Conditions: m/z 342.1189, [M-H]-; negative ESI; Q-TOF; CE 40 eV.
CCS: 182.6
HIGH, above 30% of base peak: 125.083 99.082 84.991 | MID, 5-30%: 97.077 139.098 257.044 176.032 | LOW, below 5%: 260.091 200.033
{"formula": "C14H16F3N5O2", "smiles": "CC(C)(C)c1nnnn1CC(=O)Nc1ccc(OC(F)(F)F)cc1", "name": "2-(5-tert-butyl-1H-1,2,3,4-tetrazol-1-yl)-N-[4-(trifluoromethoxy)phenyl]acetamide"}
